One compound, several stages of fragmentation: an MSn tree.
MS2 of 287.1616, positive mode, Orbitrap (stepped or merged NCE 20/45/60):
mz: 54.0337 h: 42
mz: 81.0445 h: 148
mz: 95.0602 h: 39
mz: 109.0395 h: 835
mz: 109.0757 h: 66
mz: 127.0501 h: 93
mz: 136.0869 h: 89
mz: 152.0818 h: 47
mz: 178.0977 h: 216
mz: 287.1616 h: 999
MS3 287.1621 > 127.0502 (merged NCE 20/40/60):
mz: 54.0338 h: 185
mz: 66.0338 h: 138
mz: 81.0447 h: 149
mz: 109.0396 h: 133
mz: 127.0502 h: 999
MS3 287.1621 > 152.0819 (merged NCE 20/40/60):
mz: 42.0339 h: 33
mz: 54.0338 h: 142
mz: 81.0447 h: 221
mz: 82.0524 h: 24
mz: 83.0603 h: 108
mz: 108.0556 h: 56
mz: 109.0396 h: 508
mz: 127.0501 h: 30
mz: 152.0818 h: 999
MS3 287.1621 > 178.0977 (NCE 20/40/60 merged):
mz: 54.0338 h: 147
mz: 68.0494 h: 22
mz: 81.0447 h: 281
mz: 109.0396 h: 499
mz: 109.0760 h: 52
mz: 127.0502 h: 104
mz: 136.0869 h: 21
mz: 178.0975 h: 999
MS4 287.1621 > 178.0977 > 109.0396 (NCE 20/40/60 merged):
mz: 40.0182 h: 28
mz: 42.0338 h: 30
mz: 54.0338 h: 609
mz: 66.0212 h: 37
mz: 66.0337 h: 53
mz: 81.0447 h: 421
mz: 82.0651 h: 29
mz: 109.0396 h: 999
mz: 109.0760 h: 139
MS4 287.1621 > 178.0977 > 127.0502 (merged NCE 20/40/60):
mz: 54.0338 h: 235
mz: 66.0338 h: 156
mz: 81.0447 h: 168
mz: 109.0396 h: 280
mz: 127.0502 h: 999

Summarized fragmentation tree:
C14H19N6O+ -(C7H9N3)-> C7H10N3O+
C14H19N6O+ -(C5H7N3)-> C9H12N3O+ -(C4H7N)-> C5H5N2O+
{"adduct": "[M+H]+", "formula": "C14H18N6O", "smiles": "Cc1nccc(N2CCN(C(=O)c3cncn3C)CC2)n1"}
